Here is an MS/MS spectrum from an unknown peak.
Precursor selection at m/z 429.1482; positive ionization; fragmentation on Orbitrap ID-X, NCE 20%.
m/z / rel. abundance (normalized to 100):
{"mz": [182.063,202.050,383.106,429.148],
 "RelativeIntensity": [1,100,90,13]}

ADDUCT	[M+H]+
FORMULA	C22H24N2O5S
SMILES	C(C)OC(=O)c1c(CC(C)C)csc1NC(=O)c1cccc(N2C(=O)CCC2=O)c1
